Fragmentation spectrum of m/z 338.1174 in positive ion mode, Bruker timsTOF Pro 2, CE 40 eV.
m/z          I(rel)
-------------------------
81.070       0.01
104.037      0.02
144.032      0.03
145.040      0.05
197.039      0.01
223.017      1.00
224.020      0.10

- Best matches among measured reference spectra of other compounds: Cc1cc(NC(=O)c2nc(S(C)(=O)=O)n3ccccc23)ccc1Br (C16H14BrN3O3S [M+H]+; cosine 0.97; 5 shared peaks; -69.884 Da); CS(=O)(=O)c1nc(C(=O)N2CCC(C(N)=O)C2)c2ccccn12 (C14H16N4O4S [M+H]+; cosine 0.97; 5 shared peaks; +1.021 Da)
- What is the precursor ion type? [M+H]+
- Formulas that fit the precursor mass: C15H19N3O4S (+1.5 ppm), C13H24NO5PS (-3.4 ppm), C11H19N3O9 (-5.9 ppm), C15H20ClN5S (-7.9 ppm); 68 CHNOPSFCl formulas within 10 ppm
- What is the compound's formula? C15H19N3O4S
- In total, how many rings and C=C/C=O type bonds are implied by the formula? 8
- Please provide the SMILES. CS(=O)(=O)c1nc(C(=O)NCC2CCCCO2)c2ccccn12
